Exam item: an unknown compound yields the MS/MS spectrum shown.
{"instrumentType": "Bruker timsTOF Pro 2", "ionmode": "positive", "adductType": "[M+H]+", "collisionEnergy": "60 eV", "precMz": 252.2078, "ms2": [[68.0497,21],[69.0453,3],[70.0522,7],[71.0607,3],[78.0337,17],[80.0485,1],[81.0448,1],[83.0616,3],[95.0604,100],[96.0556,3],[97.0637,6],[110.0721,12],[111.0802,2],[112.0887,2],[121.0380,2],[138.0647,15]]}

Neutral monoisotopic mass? 251.1998
Any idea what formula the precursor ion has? C14H26N3O+
Peak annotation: 95.0604 C5H7N2+; 78.0337 C5H4N+; 68.0497 C4H6N+
Deduce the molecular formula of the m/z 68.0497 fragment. C4H6N+
The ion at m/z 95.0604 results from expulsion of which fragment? C9H19NO
What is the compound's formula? C14H25N3O
How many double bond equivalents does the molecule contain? 4
Substructure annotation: amide, pyrazole
Best-matching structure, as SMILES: CCC(CCCC)CC(=O)Nc1c(C)n[nH]c1C
